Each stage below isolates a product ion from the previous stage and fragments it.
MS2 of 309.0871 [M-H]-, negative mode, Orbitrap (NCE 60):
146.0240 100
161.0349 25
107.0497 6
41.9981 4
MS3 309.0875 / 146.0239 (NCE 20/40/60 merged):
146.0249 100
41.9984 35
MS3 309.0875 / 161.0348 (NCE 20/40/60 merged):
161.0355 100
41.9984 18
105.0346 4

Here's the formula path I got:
C17H13N2O4-, minus C9H9NO2 gives C8H4NO2-
C17H13N2O4-, minus C9H8O2 gives C8H5N2O2-
Q: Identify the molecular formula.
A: C17H14N2O4
Q: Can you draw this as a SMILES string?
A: Cc1ccccc1OCC(=O)NN1C(=O)c2ccccc2C1=O
